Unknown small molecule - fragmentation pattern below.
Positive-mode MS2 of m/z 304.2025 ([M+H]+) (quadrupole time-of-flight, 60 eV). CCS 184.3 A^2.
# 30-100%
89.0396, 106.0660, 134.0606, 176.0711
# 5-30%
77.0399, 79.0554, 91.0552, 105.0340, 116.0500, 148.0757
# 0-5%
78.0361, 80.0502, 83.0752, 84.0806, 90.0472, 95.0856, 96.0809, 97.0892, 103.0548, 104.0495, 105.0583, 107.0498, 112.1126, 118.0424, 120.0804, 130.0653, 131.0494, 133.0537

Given [M+H]+, one obtains M = 304.2025 - 1.0073 = 303.1952 Da.
10 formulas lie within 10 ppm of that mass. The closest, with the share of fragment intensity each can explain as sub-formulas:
C10H25N9S -0.5 ppm, 54%
C17H25N3O2 +1.8 ppm, 99%
C10H22FN9O +6.9 ppm, 57%
C15H24F3N3 +9.9 ppm, 54%
Consensus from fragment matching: C17H25N3O2 (+1.8 ppm error, RDBE 7).
What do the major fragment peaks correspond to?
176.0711 C10H10NO2+, loss of C7H16N2
134.0606 C8H8NO+, loss of C9H18N2O
106.0660 C7H8N+, loss of C10H18N2O2
89.0396 C7H5+, loss of C10H21N3O2
79.0554 C6H7+, loss of C11H19N3O2
Fragmentation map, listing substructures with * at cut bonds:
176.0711 *C(=O)c1ccc(CNC(C)=O)cc1
106.0660 *NCc1ccc(*)cc1
89.0396 *Cc1ccc(*)cc1
79.0554 *c1ccc(*)cc1
What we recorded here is N-({4-[2-(aminomethyl)-3-methylpiperidine-1-carbonyl]phenyl}methyl)acetamide, with formula C17H25N3O2 and SMILES CC(=O)NCc1ccc(C(=O)N2CCCC(C)C2CN)cc1.
